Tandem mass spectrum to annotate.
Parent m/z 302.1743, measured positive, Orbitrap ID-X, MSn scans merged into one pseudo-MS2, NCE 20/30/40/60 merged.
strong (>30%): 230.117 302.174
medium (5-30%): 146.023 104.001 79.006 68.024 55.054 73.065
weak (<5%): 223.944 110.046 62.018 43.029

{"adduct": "[M+H]+", "formula": "C13H24ClN5O", "smiles": "CCCCCCNc1nc(Cl)nc(NC(C)(C)CO)n1", "name": "2-{[4-chloro-6-(hexylamino)-1,3,5-triazin-2-yl]amino}-2-methyl-1-propanol"}
